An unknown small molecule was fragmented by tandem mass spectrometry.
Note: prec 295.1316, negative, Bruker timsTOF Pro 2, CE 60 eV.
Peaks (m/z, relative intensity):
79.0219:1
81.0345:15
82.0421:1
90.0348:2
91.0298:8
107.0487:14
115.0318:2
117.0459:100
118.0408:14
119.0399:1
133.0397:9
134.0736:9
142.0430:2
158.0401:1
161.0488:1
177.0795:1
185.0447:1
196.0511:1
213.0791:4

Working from [M-H]-: M = 295.1316 + 1.0073 = 296.1389 Da.
Within 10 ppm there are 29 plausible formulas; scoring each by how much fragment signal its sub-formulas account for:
C15H16N6O +1.1 ppm, 98%
C12H17FN6O2 -2.8 ppm, 97%
C13H21N4O2P -4.5 ppm, 96%
C14H21ClN4O -5.1 ppm, 96%
C14H20N2O5 +5.6 ppm, 91%
Coverage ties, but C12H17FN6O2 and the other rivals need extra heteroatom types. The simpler C15H16N6O is right (+1.1 ppm; RDBE 11).
Reading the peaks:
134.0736 C7H8N3-, loss of C8H7N3O
118.0408 C6H4N3-, loss of C9H11N3O
117.0459 C7H5N2-, loss of C8H10N4O
91.0298 C5H3N2-, loss of C10H12N4O
81.0345 C5H5O-, loss of C10H10N6
Substructure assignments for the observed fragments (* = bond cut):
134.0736 *CCCCC(*)c1nc[nH]n1
117.0459 *c1ccc2nccn2c1
This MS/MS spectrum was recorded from O=C(c1ccc2nccn2c1)N1CCCCC1c1nc[nH]n1, which has the formula C15H16N6O.
